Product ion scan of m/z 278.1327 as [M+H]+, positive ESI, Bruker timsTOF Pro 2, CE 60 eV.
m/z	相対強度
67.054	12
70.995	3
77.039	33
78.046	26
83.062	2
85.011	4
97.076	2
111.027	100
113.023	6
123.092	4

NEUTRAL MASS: 277.1249
FORMULA: C14H19N3OS
PRECURSOR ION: C14H20N3OS+
SMILES: Cc1ccc(CNC2CCOC2c2nccn2C)s1
